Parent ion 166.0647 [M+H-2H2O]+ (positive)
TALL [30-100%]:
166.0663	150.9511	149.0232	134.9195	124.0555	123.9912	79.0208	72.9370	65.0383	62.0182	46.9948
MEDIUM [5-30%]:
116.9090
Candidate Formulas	C12H11NO2 (-2.1 ppm), C4H13ClFN5O (-3.5 ppm), C7H11F4NO (+4.4 ppm); 4 CHNOPSFCl formulas within 5 ppm
Formula	C12H11NO2
Smiles	N#Cc1ccc2c(c1)CCCC2C(=O)O
Instrument	Orbitrap ID-X, MSn scans merged into one pseudo-MS2
Collision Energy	merged NCE 20/40/45/60
